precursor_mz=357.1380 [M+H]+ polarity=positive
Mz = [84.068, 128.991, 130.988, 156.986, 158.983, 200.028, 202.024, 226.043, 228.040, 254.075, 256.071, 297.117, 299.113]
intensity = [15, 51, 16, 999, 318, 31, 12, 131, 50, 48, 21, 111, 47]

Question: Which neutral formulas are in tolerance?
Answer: C17H22ClFN2O3 (+1.2 ppm), C11H22F5N2O3P (+5.3 ppm), C14H21F4N2O2P (+8.6 ppm), C14H23ClF6O (-9.7 ppm); 79 CHNOPSFCl formulas within 10 ppm
Question: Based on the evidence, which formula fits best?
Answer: C17H22ClFN2O3
Question: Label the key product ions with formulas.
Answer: 297.117 C15H19ClFN2O+; 254.075 C13H14ClFNO+; 226.043 C11H10ClFNO+; 156.986 C7H3ClFO+; 128.991 C6H3ClF+
Question: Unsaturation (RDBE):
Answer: 7
Question: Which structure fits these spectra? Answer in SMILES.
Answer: COC(=O)C(C(C)C)N1CCN(C(=O)c2ccc(F)cc2Cl)CC1
Question: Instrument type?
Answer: Bruker timsTOF Pro 2
Question: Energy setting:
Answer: 40 eV
Question: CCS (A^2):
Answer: 183.0
